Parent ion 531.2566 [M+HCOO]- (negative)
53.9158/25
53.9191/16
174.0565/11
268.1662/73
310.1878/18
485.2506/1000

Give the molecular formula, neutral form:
C24H34N6O5
Peak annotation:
485.2506 C24H33N6O5-; 268.1662 C13H22N3O3-
Give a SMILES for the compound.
CC(=O)NC(CC(C)C)C(=O)NC(CCCN=C(N)N)C(=O)Nc1ccc2c(C)cc(=O)oc2c1
Any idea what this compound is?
Ac-Leu-Arg-AMC
Which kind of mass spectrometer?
Orbitrap ID-X
Collision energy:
NCE 20%
